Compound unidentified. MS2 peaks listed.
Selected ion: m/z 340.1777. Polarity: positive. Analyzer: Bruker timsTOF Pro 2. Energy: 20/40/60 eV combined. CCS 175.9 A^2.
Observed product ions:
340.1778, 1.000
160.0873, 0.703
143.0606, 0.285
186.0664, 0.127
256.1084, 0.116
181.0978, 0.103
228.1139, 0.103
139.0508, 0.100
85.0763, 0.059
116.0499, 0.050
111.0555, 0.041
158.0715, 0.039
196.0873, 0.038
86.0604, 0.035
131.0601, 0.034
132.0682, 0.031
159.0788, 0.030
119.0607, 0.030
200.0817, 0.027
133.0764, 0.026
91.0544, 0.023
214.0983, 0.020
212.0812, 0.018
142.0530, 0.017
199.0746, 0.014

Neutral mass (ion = [M+H]+): 340.1777 - 1.0073 = 339.1704 Da.
Candidates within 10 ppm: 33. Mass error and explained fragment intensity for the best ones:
C15H22FN5O3 -0.7 ppm, 76%
C16H26N3O3P -2.2 ppm, 75%
C18H21N5O2 +2.6 ppm, 96%
C15H25N5O2S -7.3 ppm, 75%
On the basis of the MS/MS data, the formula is C18H21N5O2 (+2.6 ppm; 11 rings and double bonds).
Key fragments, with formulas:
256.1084 C14H14N3O2+, loss of C4H8N2
228.1139 C13H14N3O+, loss of C5H8N2O
186.0664 C10H8N3O+, loss of C8H14N2O
181.0978 C9H13N2O2+, loss of C9H9N3
160.0873 C9H10N3+, loss of C9H12N2O2
143.0606 C9H7N2+, loss of C9H15N3O2
139.0508 C6H7N2O2+, loss of C12H15N3
Fragment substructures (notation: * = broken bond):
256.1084 *CCc1noc(CCCC(=O)Nc2cccc(*)c2)n1
228.1139 *CCCC(=O)Nc1cccc(-c2ncc[nH]2)c1
186.0664 *C(=O)Nc1cccc(-c2ncc[nH]2)c1
181.0978 *C(=O)CCCc1nc(CCC)no1
Match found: C18H21N5O2 / CCCc1noc(CCCC(=O)Nc2cccc(-c3ncc[nH]3)c2)n1
